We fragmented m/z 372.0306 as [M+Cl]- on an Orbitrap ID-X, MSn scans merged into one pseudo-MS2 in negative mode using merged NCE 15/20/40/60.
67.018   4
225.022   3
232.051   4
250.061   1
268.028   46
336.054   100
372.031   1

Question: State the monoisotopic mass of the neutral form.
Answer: 337.0618
Question: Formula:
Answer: C18H12ClN3O2
Question: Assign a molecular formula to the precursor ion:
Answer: C18H12Cl2N3O2-
Question: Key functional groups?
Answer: amide; benzene ring; furan; imidazole; aryl chloride
Question: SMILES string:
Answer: c1ccc2nc(-c3cc(NC(=O)c4ccco4)ccc3Cl)[nH]c2c1
